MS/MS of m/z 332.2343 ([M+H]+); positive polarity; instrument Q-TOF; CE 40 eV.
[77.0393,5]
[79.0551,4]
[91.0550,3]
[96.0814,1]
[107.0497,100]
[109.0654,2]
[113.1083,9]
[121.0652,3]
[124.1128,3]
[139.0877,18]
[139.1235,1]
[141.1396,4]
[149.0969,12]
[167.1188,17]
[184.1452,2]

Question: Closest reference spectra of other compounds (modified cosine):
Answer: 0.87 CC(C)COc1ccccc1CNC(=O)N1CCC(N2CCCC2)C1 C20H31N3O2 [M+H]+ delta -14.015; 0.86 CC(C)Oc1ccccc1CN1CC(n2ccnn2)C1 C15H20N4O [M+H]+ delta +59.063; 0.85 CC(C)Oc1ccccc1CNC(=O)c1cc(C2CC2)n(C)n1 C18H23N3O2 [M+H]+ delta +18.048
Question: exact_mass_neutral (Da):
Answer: 331.2260
Question: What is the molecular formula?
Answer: C19H29N3O2
Question: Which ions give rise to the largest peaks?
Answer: 167.1188 C9H15N2O+; 149.0969 C10H13O+; 139.0877 C7H11N2O+; 113.1083 C6H13N2+; 107.0497 C7H7O+
Question: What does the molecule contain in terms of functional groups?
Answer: tertiary amine, urea, benzene ring, pyrrolidine
Question: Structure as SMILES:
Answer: CC(C)Oc1ccccc1CNC(=O)N1CCC(N2CCCC2)C1
Question: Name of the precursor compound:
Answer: N-{[2-(propan-2-yloxy)phenyl]methyl}-[1,3'-bipyrrolidine]-1'-carboxamide
